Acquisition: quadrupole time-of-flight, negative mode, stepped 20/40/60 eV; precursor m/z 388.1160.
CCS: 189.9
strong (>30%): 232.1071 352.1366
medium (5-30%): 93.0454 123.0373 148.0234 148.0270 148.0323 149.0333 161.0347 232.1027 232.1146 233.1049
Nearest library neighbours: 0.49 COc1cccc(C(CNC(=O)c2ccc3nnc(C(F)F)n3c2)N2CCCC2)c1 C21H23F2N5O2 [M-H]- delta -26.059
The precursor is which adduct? [M+Cl]-
Write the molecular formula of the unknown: C16H18F3N5O
What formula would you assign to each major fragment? 352.1366 C16H17F3N5O-; 232.1071 C10H13F3N3-; 149.0333 C5H4F3N2-; 93.0454 C5H5N2-
Which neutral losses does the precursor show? ClH (hydrogen chloride) to 352.1366
Connectivity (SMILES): CN(CC1CCc2nc(C(F)(F)F)cn2C1)C(=O)Nc1cccnc1
